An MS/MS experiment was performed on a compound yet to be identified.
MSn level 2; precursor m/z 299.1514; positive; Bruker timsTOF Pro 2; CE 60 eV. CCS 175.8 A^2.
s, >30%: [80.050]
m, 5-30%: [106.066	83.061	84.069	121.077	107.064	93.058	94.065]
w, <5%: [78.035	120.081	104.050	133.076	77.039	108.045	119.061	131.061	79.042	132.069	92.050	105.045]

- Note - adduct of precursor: [M+H]+
- Which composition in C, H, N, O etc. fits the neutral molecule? C16H18N4O2
- Structure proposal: c1(C(=O)N2CCNC(c3ccncc3)C2)cc(C2CC2)no1
